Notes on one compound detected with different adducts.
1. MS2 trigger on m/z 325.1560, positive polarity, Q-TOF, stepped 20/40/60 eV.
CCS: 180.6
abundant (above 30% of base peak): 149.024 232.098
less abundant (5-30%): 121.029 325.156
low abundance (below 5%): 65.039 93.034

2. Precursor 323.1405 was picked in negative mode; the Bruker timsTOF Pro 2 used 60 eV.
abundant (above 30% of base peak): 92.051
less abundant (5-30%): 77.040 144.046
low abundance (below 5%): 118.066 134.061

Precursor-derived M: 324.1487 from 325.1560 as [M+H]+; 324.1478 from 323.1405 as [M-H]-.
- From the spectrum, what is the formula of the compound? C19H20N2O3
- Peak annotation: from the [M-H]- precursor, 144.046 C9H6NO-, 118.066 C8H8N-, 92.051 C6H6N-, 77.040 C6H5-
- Annotated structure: O=C(O)c1cccc(C(=O)N2CCCC(Nc3ccccc3)C2)c1
